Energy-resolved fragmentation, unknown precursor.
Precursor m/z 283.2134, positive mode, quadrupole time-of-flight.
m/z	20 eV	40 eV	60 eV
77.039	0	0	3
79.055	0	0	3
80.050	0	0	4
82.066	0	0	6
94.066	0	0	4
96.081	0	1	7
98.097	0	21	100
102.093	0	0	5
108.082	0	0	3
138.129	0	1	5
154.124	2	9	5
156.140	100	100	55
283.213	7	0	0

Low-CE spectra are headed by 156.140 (C9H18NO+); high-CE spectra are headed by 98.097 (C6H12N+).
Q: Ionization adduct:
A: [M+H]+
Q: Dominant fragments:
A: 156.140 C9H18NO+, 98.097 C6H12N+
Q: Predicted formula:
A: C14H26N4O2
Q: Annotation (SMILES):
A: OC(C)CN1CCC(CN(C)Cc2noc(C)n2)CC1
